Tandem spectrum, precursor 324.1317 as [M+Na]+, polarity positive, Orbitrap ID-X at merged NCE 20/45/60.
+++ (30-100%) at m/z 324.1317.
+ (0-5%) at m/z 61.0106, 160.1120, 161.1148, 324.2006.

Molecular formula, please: C16H19N3O3
What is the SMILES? c1cccn1CCC(=O)Nc1cc(NC(C)=O)ccc1OC
